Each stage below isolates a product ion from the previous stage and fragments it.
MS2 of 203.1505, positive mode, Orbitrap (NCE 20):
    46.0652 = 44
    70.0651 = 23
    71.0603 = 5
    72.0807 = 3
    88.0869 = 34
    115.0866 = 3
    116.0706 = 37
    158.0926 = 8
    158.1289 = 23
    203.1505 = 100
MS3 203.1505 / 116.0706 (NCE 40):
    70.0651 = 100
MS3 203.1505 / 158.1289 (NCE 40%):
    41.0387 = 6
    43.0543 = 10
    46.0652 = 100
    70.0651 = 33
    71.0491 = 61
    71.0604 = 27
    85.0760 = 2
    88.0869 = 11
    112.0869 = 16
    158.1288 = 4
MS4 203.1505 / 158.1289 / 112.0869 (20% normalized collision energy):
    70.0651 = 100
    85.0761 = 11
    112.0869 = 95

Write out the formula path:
C8H19N4O2+, minus C3H9N3 gives C5H10NO2+
C8H19N4O2+, minus CH3NO gives C7H16N3O+, minus C2H6O gives C5H10N3+
ADDUCT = [M+H]+
FORMULA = C8H18N4O2
NAME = (2S)-2-amino-5-[(N,N-dimethylcarbamimidoyl)amino]pentanoic acid
SMILES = CN(C)C(N)=NCCCC(N)C(=O)O
REPORTED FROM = Vicia faba, Caenorhabditis elegans
